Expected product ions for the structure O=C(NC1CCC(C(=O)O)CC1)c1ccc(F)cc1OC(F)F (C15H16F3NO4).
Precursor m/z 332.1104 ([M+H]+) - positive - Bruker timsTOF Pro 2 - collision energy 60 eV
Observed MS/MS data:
dominant: 81.0704 / 83.0297 / 139.0195
intermediate: 79.0547 / 111.0244
minor: 77.0389
